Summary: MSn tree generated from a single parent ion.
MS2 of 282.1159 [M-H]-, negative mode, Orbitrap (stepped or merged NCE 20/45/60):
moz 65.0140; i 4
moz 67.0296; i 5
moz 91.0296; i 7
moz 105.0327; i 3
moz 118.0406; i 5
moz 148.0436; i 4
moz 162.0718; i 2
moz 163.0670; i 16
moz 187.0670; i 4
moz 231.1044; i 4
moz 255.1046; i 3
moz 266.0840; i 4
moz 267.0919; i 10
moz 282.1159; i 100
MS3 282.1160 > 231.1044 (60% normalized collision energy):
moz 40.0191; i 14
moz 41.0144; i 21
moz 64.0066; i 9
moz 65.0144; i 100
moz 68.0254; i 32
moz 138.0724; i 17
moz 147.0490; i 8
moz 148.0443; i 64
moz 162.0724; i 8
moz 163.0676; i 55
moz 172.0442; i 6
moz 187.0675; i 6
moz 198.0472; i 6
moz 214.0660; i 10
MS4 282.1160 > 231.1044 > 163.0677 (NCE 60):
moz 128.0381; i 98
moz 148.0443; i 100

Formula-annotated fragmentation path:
C15H13FN5- -(C3HN)-> C12H12FN4-
{"formula": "C15H14FN5", "smiles": "CCc1cc(Nc2cc(-n3ccnc3)ncn2)ccc1F"}
